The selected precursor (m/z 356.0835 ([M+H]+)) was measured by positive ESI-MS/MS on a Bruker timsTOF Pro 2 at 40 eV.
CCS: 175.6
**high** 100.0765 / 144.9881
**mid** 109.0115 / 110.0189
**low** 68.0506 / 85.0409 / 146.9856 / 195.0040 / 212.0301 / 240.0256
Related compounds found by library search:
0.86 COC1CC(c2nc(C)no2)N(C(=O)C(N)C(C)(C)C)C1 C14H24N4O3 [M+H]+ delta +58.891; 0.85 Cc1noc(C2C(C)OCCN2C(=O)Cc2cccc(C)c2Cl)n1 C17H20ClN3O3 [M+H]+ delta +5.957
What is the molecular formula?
C15H18ClN3O3S
Write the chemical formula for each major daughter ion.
212.0301 C10H11ClNS+; 144.9881 C6H6ClS+; 110.0189 C6H6S+; 109.0115 C6H5S+; 100.0765 C5H10NO+; 68.0506 C4H6N+
In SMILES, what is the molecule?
c1(Cl)ccc(C(C)C(=O)N2CC(OC)CC2c2nnc(C)o2)s1
